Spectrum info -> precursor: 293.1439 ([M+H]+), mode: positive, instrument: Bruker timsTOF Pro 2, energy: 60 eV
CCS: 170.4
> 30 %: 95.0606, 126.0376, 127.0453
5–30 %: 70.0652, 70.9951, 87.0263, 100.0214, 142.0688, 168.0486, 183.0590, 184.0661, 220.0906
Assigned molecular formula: C14H20N4OS. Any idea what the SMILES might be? c1(C(=O)N(C)Cc2cnn(C)c2)sc(C(C)C)nc1C. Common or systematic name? N,4-dimethyl-N-[(1-methyl-1H-pyrazol-4-yl)methyl]-2-(propan-2-yl)-1,3-thiazole-5-carboxamide.
